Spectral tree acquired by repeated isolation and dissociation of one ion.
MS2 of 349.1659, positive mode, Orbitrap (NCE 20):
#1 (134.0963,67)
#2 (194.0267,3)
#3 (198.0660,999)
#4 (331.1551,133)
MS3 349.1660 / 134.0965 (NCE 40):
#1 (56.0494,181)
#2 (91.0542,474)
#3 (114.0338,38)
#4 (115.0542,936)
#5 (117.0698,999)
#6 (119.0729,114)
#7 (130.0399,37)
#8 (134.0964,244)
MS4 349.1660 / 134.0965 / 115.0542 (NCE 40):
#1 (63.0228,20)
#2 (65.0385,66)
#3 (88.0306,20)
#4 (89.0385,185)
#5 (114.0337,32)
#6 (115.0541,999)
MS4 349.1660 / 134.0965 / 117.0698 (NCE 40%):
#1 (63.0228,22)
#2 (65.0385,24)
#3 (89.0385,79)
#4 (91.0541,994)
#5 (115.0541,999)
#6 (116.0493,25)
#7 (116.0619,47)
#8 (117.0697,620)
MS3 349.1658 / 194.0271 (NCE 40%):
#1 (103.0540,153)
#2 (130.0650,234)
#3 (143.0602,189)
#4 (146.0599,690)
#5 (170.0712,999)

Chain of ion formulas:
C20H21N4O2+, minus C11H9N3O2 gives C9H12N+, minus H5N gives C9H7+
C20H21N4O2+, minus C11H9N3O2 gives C9H12N+, minus H3N gives C9H9+
Which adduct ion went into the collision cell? [M+H]+. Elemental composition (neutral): C20H20N4O2. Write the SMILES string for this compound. CC(NC(=O)c1ccc(Nc2ncccn2)cc1)C(O)c1ccccc1.
